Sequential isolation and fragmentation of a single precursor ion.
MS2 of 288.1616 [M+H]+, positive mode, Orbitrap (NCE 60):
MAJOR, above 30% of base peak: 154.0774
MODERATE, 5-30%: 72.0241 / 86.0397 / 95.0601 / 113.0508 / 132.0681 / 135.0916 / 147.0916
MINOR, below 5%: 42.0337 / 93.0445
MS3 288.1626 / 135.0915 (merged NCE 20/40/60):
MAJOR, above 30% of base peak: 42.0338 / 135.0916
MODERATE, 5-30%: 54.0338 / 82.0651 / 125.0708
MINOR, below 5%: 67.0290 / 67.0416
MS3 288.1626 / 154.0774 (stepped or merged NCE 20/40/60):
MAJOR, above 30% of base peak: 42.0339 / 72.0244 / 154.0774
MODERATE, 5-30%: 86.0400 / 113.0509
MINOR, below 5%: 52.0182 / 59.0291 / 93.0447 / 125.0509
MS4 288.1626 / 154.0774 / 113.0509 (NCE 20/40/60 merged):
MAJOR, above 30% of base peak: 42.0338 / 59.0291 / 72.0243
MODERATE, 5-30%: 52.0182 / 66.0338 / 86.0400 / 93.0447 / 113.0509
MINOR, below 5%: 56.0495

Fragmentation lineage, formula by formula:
C15H19FN5+, minus C7H8FN3 gives C8H11N2+
C15H19FN5+, minus C8H10N2 gives C7H9FN3+, minus C2H3N gives C5H6FN2+
{"formula": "C15H18FN5", "smiles": "Cc1cc(C)nc(C2CN(c3nc(C)nc(C)c3F)C2)n1"}
